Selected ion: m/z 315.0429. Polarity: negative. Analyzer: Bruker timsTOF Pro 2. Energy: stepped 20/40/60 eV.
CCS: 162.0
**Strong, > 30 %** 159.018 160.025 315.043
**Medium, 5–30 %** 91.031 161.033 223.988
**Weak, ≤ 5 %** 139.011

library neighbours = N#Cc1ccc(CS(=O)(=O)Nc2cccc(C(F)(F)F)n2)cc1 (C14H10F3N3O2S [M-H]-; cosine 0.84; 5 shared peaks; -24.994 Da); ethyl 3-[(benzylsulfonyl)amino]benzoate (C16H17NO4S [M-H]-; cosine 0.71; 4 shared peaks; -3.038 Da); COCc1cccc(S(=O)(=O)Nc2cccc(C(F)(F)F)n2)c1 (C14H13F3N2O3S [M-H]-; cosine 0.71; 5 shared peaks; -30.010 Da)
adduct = [M-H]-
neutral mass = 316.0493
candidate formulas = C9H14ClF5O4 (+0.3 ppm), C9H13N6O3PS (-1.8 ppm), C13H11F3N2O2S (+2.7 ppm), C12H16ClF3O2S (-3.1 ppm); 82 CHNOPSFCl formulas within 10 ppm
formula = C13H11F3N2O2S
precursor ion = C13H10F3N2O2S-
smiles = O=S(=O)(Cc1ccccc1)Nc1cccc(C(F)(F)F)n1
